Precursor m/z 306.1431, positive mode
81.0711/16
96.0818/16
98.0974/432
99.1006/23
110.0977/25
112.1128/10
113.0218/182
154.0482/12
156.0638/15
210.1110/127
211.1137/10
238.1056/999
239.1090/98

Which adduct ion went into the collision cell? [M+H]+
Top-ranked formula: C13H18F3N3O2
Formula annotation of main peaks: 238.1056 C10H15F3NO2+; 113.0218 C3H4F3O+; 98.0974 C6H12N+
What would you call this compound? 1-{2-[(1H-pyrazol-1-yl)methyl]piperidin-1-yl}-2-(2,2,2-trifluoroethoxy)ethan-1-one
Deduced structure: O=C(COCC(F)(F)F)N1CCCCC1Cn1cccn1
Instrument: Bruker timsTOF Pro 2
CE: 40 eV
CCS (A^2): 161.3
